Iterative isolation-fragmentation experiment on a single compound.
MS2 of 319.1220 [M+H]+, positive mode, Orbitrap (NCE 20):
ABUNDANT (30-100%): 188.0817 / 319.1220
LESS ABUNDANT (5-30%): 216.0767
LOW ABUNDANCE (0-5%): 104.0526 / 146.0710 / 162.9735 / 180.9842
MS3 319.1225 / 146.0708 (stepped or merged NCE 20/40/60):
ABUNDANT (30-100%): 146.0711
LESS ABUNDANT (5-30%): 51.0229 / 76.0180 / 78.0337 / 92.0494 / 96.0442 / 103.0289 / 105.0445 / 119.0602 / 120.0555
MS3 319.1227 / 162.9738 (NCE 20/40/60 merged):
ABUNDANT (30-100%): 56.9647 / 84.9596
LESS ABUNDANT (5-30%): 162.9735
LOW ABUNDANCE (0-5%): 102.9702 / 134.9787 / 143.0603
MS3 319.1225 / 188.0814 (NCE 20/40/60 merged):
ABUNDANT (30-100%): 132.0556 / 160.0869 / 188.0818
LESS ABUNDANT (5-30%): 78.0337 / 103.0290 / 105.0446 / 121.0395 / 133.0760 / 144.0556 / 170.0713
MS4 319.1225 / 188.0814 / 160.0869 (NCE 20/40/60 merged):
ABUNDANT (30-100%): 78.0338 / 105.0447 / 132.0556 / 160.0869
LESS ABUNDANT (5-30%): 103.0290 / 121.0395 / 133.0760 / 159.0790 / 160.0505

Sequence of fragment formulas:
C15H19N4O2S+, minus C7H11NO2S gives C8H8N3+
C15H19N4O2S+, minus C5H9NOS gives C10H10N3O+, minus CO gives C9H10N3+
Question: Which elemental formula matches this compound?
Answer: C15H18N4O2S
Question: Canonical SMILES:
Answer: c1ccnc(N2CCOC(C(=O)N3CCSCC3)C2)c1C#N
